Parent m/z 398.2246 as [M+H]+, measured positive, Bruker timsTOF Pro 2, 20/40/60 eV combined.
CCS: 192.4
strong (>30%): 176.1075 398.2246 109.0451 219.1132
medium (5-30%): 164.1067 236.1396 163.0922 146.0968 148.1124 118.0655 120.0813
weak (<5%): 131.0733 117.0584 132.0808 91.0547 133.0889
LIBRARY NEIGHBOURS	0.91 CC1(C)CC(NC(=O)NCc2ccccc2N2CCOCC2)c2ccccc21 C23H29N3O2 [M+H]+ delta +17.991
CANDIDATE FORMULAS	C23H28FN3O2 (+1.9 ppm), C16H36N3O4PS (+2.3 ppm), C19H34ClF2NO3 (-5.5 ppm), C22H36ClNOS (-8.3 ppm); 56 CHNOPSFCl formulas within 10 ppm
FORMULA	C23H28FN3O2
DIAGNOSTIC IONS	109.0451 = fluorobenzyl
SMILES	O=C(NCc1ccccc1N1CCOCC1)NC1(c2ccc(F)cc2)CCCC1
NAME	3-[1-(4-fluorophenyl)cyclopentyl]-1-{[2-(morpholin-4-yl)phenyl]methyl}urea
